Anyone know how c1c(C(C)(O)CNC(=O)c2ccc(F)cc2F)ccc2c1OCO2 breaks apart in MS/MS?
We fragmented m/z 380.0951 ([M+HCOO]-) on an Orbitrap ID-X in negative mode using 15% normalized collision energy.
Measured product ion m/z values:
334.0894 Th, 100 "C17H14F2NO4-"; 44.9976 Th, 18 "CHO2-"; 314.0831 Th, 11 "C17H13FNO4-"
